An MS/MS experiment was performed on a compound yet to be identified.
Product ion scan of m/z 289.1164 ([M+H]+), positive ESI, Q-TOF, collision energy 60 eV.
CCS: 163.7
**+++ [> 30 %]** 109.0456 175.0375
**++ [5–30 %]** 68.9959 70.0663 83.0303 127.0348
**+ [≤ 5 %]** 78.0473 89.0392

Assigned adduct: [M+H]+. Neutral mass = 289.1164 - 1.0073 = 288.1091 Da.
How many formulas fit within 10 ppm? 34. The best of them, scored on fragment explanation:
C6H15F3N8S -0.4 ppm, 100%
C8H13FN8O3 -1.2 ppm, 100%
C13H15F3N2O2 +1.9 ppm, 100%
Fragment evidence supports C13H15F3N2O2 and C6H15F3N8S equally; accepted formula C13H15F3N2O2 at +1.9 ppm with RDBE 6.
Product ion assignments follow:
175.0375 C8H6F3O+, loss of C5H10N2O
127.0348 C7H5F2+, loss of C6H11FN2O2
70.0663 C4H8N+, loss of C9H8F3NO2; pyrrolinium (proline/pyrrolidine immonium)
These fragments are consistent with 1-(3-aminopyrrolidin-1-yl)-2-[4-(trifluoromethoxy)phenyl]ethan-1-one, C13H15F3N2O2 (c1cc(OC(F)(F)F)ccc1CC(=O)N1CCC(N)C1).
